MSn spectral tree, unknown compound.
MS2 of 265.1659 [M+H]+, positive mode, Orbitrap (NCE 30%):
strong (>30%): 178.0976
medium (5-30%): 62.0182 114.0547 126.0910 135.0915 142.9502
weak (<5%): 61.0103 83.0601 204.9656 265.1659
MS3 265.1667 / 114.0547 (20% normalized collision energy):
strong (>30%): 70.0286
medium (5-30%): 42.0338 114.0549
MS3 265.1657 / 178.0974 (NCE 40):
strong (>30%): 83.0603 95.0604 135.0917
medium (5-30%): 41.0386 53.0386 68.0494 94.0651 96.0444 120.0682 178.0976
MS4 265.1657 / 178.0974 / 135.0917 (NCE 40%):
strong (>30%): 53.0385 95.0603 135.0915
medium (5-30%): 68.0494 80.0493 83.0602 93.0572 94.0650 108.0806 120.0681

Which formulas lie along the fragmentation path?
C13H21N4O2+, minus C8H13N3 gives C5H8NO2+
C13H21N4O2+, minus C4H9NO gives C9H12N3O+, minus CHNO gives C8H11N2+
Question: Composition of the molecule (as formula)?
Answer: C13H20N4O2
Question: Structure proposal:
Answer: Cc1cnn(C2CCN(C(=O)N3CCOCC3)C2)c1
